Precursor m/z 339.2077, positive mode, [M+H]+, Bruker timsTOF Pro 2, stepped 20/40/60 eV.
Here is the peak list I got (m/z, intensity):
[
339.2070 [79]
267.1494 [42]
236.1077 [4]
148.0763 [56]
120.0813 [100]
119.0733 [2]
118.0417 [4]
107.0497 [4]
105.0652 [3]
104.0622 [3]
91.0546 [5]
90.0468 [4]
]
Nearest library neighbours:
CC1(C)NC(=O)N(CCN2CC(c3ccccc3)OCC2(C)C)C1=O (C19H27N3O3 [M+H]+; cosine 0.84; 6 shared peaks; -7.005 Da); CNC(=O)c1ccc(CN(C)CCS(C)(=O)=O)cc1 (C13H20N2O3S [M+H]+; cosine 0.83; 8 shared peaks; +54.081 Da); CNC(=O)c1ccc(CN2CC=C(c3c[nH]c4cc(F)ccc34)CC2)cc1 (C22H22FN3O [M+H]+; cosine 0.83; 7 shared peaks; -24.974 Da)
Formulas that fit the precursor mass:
C21H26N2O2 (+2.9 ppm), C17H32ClFO3 (-5.8 ppm), C16H26F4N2O (+6.8 ppm), C15H31ClN2O4 (+9.4 ppm); 29 CHNOPSFCl formulas within 10 ppm
Which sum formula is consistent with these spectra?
C21H26N2O2
Please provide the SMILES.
CNC(=O)c1ccc(CN2CC(c3ccccc3)OCC2(C)C)cc1
